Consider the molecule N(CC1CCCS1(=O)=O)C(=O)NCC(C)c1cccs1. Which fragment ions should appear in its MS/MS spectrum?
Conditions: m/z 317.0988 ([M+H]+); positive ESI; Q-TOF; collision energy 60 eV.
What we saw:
mass/charge:
65.0390 67.0546 82.0654 85.0107 91.0551 97.0111 99.0067 125.0423 133.0321 150.0587
Rel. Int.:
0.068 0.374 0.110 0.189 0.073 1.000 0.062 0.090 0.220 0.143
